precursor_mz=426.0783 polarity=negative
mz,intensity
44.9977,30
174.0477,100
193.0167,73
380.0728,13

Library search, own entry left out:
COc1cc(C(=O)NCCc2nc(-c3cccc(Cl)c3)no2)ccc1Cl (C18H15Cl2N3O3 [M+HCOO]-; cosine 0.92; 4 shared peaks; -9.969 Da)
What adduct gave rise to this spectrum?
[M+HCOO]-
Which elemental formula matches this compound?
C16H14ClF2N5O2
Exercise: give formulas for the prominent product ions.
380.0728 C16H13ClF2N5O2-
Connectivity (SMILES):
Cn1cc(C(=O)NCCc2nc(-c3ccc(Cl)cc3)no2)c(C(F)F)n1
Instrument:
Orbitrap ID-X
CE:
NCE 20%
